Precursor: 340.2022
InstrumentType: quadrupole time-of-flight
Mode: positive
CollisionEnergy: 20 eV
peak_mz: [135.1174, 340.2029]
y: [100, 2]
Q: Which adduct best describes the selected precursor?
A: [M+H]+
Q: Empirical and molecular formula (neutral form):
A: C20H25N3O2
Q: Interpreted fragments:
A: 135.1174 C10H15+
Q: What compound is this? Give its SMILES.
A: COc1ccnc(C(=O)N(CCC#N)C23CC4CC(CC(C4)C2)C3)c1
